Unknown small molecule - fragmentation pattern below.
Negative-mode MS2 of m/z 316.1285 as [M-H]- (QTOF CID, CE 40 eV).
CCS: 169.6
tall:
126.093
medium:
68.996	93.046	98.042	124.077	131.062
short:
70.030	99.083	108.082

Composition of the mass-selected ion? C14H17F3N3O2-. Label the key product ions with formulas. 126.093 C7H12NO-; 124.077 C7H10NO-; 108.082 C7H10N-; 93.046 C5H5N2-; 68.996 CF3-. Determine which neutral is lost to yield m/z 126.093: C7H5F3N2O. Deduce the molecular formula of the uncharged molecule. C14H18F3N3O2. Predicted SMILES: CC1(C)CN(C(=O)Nc2cccnc2)CC(C)(C(F)(F)F)O1.
